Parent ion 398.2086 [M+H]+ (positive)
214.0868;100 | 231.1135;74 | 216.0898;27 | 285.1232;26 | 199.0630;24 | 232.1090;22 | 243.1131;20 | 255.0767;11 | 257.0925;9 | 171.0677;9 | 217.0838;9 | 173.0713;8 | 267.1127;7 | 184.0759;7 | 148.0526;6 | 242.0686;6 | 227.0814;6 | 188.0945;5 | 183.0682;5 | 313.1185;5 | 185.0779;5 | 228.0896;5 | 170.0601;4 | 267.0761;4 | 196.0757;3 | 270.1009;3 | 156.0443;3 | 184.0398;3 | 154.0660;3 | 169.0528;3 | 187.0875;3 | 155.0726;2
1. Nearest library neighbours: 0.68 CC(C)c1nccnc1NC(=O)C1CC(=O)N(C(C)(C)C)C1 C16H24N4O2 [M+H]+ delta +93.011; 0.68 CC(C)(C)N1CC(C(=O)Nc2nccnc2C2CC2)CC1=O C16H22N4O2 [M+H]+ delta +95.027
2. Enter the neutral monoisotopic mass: 397.2002
3. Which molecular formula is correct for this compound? C22H27N3O4
4. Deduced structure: c1c(OC)cc(OC)cc1-c1cccc(NC(=O)C2CC(=O)N(C(C)(C)C)C2)n1
5. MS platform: Bruker timsTOF Pro 2
6. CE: 60 eV
7. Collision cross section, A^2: 203.9
